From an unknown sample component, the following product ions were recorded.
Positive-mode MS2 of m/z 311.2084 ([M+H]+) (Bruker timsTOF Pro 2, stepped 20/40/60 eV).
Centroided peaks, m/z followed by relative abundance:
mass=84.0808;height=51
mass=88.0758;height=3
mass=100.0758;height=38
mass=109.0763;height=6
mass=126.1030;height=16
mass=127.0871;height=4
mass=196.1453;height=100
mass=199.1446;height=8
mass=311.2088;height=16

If [M+H]+ is correct, the neutral compound is 311.2084 - 1.0073 = 310.2011 Da.
10 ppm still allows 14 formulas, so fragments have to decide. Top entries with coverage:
C15H26N4O3 +2.0 ppm, 100%
C13H31N2O4P -3.3 ppm, 92%
C9H27N8O2P +5.4 ppm, 97%
C13H23FN8 -6.0 ppm, 97%
C15H26F4N2 -6.7 ppm, 71%
With C15H26N4O3, the peak at m/z 199.1446 becomes C10H19N2O2+; with C13H23FN8 it stays unassigned.
Fragment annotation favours C15H26N4O3, with a +2.0 ppm error and RDBE of 5.
The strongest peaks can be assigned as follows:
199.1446 C10H19N2O2+, loss of C5H8N2O
196.1453 C10H18N3O+, loss of C5H9NO2
126.1030 C6H12N3+, loss of C9H15NO3
100.0758 C5H10NO+, loss of C10H17N3O2; methylene-morpholinium
84.0808 C5H10N+, loss of C10H17N3O3
Cleavage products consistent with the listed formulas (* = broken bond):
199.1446 *CNC(C(=O)N1CCOCC1)C(C)C
196.1453 *C(NCc1noc(C(C)C)n1)C(C)C
100.0758 *NC(C(*)=O)C(C)C
84.0808 *CNC(*)C(C)C
Best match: o1nc(CNC(C(=O)N2CCOCC2)C(C)C)nc1C(C)C [C15H26N4O3]
